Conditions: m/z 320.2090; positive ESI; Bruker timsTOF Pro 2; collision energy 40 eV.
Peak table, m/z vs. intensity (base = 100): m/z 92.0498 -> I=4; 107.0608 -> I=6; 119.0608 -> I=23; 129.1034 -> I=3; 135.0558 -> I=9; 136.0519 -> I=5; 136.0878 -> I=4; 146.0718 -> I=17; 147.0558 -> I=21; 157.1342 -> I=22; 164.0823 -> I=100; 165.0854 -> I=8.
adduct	[M+H]+
precursor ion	C16H26N5O2+
formula	C16H25N5O2
smiles	O=C(c1cn[nH]c1C1CCNC1)N1CCN(C2CCOC2)CC1
